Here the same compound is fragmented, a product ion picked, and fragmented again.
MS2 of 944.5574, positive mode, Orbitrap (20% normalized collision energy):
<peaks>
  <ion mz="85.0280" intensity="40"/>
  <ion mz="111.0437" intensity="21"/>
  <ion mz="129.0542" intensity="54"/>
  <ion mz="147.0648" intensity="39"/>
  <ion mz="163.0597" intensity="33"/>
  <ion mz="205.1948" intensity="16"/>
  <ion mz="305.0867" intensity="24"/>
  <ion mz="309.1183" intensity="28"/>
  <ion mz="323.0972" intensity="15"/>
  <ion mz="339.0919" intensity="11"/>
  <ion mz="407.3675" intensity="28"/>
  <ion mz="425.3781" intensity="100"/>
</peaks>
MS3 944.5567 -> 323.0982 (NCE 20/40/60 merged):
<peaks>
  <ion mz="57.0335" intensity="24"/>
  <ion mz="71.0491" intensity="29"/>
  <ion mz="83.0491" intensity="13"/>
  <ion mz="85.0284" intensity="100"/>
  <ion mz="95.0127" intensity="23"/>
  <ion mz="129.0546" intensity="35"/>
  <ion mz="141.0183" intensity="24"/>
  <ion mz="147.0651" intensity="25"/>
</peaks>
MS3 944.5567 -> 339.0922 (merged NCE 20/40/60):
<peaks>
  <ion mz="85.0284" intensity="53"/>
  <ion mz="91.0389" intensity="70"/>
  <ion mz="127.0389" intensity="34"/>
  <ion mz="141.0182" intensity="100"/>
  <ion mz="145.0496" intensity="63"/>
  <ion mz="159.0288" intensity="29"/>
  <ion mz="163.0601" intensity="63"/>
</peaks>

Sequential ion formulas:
C48H82NO17+ -(C36H63NO7)-> C12H19O10+
adduct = [M+NH4]+
formula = C48H78O17
smiles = CC1OC(OC2C(OC3C(OC4CCC5(C)C(CCC6(C)C5CC=C5C7CC(C)(C)CC(O)C7(C)CCC56C)C4(C)C)OC(C(=O)O)C(O)C3O)OC(CO)C(O)C2O)C(O)C(O)C1O
